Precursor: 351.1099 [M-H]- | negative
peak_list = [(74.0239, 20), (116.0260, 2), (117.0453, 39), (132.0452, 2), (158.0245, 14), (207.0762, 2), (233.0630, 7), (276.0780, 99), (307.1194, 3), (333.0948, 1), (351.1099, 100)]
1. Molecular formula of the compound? C18H16N4O4
2. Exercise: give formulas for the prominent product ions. 276.0780 C16H10N3O2-, 158.0245 C9H4NO2-, 117.0453 C7H5N2-, 74.0239 C2H4NO2-
3. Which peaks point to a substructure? 74.0239 = glycinate
4. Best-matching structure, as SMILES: O=C(O)CNC(=O)Cc1ccc(NC(=O)c2n[nH]c3ccccc23)cc1
5. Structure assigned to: 2-{2-[4-(1H-indazole-3-amido)phenyl]acetamido}acetic acid
6. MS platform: Bruker timsTOF Pro 2
7. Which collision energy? 20/40/60 eV combined
8. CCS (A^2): 190.6
